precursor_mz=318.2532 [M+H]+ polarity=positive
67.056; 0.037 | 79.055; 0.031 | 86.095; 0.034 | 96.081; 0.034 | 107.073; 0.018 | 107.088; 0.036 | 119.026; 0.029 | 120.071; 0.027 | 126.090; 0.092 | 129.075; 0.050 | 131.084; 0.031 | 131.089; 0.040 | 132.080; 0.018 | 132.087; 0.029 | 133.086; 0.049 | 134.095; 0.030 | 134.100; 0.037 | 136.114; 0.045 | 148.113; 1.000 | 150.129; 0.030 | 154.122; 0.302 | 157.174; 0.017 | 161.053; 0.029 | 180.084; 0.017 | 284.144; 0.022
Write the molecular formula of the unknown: C19H31N3O
Assign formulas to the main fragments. 154.122 C9H16NO+, 148.113 C10H14N+, 136.114 C9H14N+
Tentative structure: Cc1nc(C(C)C)ccc1CNC1CCCC1N1CCC(O)C1
Instrument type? Bruker timsTOF Pro 2
Which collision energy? 40 eV
CCS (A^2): 174.2
